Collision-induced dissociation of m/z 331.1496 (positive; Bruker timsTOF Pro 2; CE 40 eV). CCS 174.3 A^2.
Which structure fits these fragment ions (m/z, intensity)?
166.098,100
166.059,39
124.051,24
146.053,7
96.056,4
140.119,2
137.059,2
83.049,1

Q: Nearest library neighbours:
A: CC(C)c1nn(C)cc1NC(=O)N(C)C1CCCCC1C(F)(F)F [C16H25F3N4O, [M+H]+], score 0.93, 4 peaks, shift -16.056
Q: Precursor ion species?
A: [M+H]+
Q: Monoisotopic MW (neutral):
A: 330.1416
Q: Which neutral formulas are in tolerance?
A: C8H23FN8OS2 (+0.9 ppm), C13H17F3N6O (+2.2 ppm), C14H25ClF2O4 (+4.2 ppm); 56 CHNOPSFCl formulas within 10 ppm
Q: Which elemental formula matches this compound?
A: C13H17F3N6O
Q: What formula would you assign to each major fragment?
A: 166.098 C8H12N3O+, 166.059 C5H7F3N3+, 124.051 C5H6N3O+
Q: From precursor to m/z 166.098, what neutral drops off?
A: C5H6F3N3
Q: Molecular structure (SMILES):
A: CCCc1cc(NC(=O)Nc2ccn(CC(F)(F)F)n2)n(C)n1
